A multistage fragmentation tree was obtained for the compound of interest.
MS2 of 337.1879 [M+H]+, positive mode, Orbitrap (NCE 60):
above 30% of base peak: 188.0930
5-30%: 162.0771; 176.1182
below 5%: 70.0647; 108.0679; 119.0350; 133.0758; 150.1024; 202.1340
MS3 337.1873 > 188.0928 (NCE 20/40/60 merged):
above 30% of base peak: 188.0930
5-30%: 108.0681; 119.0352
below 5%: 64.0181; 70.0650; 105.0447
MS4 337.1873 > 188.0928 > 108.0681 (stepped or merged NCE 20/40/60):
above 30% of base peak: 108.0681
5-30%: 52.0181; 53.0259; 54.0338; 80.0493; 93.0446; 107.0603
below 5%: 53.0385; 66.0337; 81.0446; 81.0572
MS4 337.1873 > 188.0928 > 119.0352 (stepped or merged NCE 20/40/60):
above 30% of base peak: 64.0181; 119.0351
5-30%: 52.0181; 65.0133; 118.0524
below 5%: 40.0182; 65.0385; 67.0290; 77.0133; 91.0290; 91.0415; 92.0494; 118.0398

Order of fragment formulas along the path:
C17H21N8+ -(C8H11N3)-> C9H10N5+ -(C3H2N3)-> C6H8N2+
C17H21N8+ -(C8H11N3)-> C9H10N5+ -(C4H7N)-> C5H3N4+
1. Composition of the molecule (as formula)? C17H20N8
2. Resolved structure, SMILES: C1CN(c2ncnc3[nH]ncc23)CCN1c1cc(C)nc(C2CC2)n1
3. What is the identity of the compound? 2-cyclopropyl-4-methyl-6-(4-{1H-pyrazolo[3,4-d]pyrimidin-4-yl}piperazin-1-yl)pyrimidine
